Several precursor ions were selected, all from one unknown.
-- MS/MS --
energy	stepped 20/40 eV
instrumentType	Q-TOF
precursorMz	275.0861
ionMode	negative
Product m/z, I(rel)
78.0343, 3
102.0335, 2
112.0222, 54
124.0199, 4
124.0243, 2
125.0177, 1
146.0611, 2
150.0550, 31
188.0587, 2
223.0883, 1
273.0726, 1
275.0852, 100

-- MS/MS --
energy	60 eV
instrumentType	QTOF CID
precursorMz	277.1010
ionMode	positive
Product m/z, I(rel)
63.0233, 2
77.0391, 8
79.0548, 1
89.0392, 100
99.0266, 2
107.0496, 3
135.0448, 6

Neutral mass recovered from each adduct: 276.0934 from 275.0861 as [M-H]-, 276.0937 from 277.1010 as [M+H]+.
1. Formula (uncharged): C14H16N2O2S
2. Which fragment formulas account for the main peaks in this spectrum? from the [M+H]+ precursor, 135.0448 C8H7O2+, 107.0496 C7H7O+, 89.0392 C7H5+, 77.0391 C6H5+
3. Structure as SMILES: CCc1cnc(CNC(=O)c2cccc(CO)c2)s1
4. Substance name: N-[(5-ethyl-1,3-thiazol-2-yl)methyl]-3-(hydroxymethyl)benzamide
